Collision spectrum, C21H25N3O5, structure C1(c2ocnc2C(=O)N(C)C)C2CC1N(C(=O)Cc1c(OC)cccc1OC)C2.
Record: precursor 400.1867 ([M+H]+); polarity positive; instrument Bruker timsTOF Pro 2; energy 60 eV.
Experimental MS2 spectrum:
77.039 <12>[C6H5+]  91.055 <100>[C7H7+]  92.052 <20>[C6H6N+]  93.070 <16>[C7H9+]  110.024 <61>[C5H4NO2+]  134.024 <39>[C7H4NO2+]  151.076 <41>[C9H11O2+]  179.082 <15>[C9H11N2O2+].
